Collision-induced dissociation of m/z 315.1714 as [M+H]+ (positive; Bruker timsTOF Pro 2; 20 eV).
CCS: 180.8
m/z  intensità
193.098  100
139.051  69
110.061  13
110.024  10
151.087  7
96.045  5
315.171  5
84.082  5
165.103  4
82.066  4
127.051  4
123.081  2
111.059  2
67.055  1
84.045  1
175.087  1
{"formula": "C18H22N2O3", "smiles": "Cc1ccc(C)c(OC2CCN(C(=O)c3cc(C)on3)CC2)c1"}
